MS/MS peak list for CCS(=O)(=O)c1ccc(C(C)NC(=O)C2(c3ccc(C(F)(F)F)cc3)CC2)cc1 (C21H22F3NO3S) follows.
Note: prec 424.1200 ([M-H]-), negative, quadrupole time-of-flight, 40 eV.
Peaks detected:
strong (>30%): 169.0328 185.0579 332.0894
medium (5-30%): 238.0540 165.9958
weak (<5%): 209.0165 223.0300 139.9943 183.0419 165.0537
